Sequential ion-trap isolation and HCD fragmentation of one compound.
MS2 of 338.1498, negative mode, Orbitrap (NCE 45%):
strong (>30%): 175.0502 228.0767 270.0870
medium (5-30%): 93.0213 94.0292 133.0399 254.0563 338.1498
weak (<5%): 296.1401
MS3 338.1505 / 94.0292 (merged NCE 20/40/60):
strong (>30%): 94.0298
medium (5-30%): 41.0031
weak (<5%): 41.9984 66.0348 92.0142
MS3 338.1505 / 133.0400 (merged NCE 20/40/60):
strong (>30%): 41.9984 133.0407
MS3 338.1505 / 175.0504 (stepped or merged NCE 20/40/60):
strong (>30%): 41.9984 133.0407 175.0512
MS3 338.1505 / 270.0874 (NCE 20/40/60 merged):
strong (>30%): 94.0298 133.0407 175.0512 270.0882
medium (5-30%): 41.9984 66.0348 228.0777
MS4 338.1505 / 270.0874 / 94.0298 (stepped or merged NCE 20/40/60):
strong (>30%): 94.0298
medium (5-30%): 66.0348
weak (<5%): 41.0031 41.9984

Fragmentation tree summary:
C19H20N3O3-, minus C14H16N2O2 gives C5H4NO-
C19H20N3O3-, minus C12H15NO2 gives C7H5N2O-
C19H20N3O3-, minus C10H13NO gives C9H7N2O2-
C19H20N3O3-, minus C5H8 gives C14H12N3O3-, minus C9H8N2O2 gives C5H4NO-
Which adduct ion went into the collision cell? [M-H]-. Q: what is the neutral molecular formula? C19H21N3O3. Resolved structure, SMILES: CC(=O)Nc1cccc(NC(=O)c2ccnc(OC3CCCC3)c2)c1.
